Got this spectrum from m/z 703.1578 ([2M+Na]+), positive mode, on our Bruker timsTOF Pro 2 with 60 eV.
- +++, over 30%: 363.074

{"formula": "C13H16N4O5S"}
